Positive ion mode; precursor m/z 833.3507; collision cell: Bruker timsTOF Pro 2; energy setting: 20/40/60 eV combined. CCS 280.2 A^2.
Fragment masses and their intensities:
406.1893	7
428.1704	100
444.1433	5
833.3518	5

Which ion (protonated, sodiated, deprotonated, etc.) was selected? [2M+Na]+. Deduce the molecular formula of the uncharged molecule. C22H23N5O3.
